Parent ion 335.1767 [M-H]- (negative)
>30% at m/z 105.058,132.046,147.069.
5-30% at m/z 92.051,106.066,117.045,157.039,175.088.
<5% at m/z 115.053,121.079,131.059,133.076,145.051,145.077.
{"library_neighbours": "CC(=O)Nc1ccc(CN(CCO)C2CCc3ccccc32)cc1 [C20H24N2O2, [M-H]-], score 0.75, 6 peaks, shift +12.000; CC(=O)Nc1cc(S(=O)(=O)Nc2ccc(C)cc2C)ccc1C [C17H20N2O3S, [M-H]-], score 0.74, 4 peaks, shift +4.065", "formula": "C21H24N2O2", "fragments": "147.069 C9H9NO-, 132.046 C8H6NO-, 106.066 C7H8N-, 105.058 C7H7N-, 92.051 C6H6N-", "smiles": "CC(=O)Nc1cccc(CN2CCOC3(CCc4ccccc43)C2)c1", "instrument": "Bruker timsTOF Pro 2", "collision_energy": "60 eV", "ccs": "187.2"}
